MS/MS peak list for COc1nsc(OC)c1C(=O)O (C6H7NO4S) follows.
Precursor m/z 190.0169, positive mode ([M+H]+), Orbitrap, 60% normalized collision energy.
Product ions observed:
44.9791:0.130
45.9744:0.117
46.9948:0.120
57.9869:0.303
58.0284:0.302
58.9947:0.504
60.9978:0.353
68.0127:0.109
68.9967:0.237
70.0284:0.241
73.9691:0.198
74.9770:0.146
83.9899:0.150
88.9926:1.000
90.0004:0.125
156.9823:0.243
